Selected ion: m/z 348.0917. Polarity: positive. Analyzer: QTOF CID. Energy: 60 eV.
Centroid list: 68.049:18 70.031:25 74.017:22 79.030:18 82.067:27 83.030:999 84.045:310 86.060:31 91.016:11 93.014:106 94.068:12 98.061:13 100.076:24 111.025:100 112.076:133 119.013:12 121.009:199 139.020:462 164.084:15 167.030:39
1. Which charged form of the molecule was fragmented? [M+H]+
2. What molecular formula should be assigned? C14H18FNO6S
3. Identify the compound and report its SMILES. COCCC1COCCN1S(=O)(=O)c1ccc(C(=O)O)c(F)c1
